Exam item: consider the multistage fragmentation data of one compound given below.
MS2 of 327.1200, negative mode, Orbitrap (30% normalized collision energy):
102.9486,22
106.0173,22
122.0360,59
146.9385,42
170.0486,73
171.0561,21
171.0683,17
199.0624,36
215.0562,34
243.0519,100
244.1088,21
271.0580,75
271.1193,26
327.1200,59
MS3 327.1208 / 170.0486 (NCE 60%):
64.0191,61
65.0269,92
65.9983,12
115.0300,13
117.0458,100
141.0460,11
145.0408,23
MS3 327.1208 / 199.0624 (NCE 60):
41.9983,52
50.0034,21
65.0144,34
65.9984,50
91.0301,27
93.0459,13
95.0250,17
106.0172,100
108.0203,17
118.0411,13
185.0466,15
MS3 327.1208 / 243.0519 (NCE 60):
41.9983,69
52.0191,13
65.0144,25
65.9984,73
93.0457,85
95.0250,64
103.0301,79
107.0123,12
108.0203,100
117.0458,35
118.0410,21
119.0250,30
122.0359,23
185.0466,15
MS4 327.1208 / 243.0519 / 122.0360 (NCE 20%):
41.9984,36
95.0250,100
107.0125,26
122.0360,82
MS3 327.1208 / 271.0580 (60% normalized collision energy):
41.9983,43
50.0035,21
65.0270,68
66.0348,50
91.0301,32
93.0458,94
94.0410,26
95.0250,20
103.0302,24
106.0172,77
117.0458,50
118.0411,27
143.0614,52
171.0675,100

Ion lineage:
C15H15N6O3-, minus C4H8 gives C11H7N6O3-
adduct	[M-H]-
formula	C15H16N6O3
smiles	CC(C)(C)OC(=O)c1ccc(-n2[nH]cc(-n3ccnn3)c2=O)nc1
name	IOX4
